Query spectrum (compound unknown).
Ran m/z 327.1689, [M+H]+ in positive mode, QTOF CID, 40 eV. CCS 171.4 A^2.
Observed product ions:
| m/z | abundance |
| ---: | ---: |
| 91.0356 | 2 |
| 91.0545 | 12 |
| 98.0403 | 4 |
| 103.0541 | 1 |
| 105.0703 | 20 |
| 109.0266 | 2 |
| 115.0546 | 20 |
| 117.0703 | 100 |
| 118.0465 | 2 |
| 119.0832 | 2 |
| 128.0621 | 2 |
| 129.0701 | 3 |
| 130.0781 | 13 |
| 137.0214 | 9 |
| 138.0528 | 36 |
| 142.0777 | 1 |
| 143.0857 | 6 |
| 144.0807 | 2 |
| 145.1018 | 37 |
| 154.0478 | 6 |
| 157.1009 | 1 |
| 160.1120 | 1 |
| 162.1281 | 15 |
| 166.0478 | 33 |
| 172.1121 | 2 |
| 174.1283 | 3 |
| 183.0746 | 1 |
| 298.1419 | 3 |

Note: [M+H]+ assumed; M = 327.1689 - 1.0073 = 326.1616 Da.
formula_candidates=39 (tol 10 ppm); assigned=C17H21F3N2O; error=+3.1 ppm; rdbe=7
Proposed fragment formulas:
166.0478 C6H7F3NO+, loss of C11H15N
162.1281 C11H16N+, loss of C6H6F3NO
138.0528 C5H7F3N+, loss of C12H15NO
130.0781 C10H10+, loss of C7H12F3N2O
117.0703 C9H9+, loss of C8H13F3N2O
115.0546 C9H7+, loss of C8H15F3N2O
105.0703 C8H9+, loss of C9H13F3N2O
Matched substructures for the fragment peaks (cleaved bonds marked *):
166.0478 *C(=O)C1CNCC1C(F)(F)F
162.1281 *NCC1(c2ccccc2C)CC1
138.0528 *C1CNCC1C(F)(F)F
130.0781 *C1(c2ccccc2C)CC1
What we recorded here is (3S,4S)-N-{[1-(2-methylphenyl)cyclopropyl]methyl}-4-(trifluoromethyl)pyrrolidine-3-carboxamide, with formula C17H21F3N2O and SMILES C1CC1(CNC(=O)C1CNCC1C(F)(F)F)c1ccccc1C.
